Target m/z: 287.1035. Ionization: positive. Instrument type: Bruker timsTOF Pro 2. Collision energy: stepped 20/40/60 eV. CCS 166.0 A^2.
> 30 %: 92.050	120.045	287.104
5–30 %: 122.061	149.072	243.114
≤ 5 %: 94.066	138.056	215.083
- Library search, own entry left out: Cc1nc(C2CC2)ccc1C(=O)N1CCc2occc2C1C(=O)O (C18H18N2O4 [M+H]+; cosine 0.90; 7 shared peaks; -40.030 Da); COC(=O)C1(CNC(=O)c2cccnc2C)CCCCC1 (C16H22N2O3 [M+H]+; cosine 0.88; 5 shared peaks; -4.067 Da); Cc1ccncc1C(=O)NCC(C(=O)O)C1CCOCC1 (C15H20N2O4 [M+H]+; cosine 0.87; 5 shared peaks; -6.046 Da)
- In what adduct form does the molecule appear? [M+H]+
- Deduce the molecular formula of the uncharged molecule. C15H14N2O4
- Losses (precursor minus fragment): CO2 (carbon dioxide) to 243.114
- What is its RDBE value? 10
- In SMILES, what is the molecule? c12ccoc1CCN(C(=O)c1cnccc1C)C2C(=O)O
